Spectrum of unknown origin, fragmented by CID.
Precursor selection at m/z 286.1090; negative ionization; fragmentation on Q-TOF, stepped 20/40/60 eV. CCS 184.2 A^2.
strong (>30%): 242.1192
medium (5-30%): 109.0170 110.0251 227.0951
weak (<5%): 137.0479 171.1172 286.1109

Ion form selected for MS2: [M-H]-
Suggest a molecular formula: C16H17NO4
Give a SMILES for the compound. Cc1cccc(C(C)(C)NC(=O)c2cc(C(=O)O)co2)c1
Proposed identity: 5-{[2-(3-methylphenyl)propan-2-yl]carbamoyl}furan-3-carboxylic acid
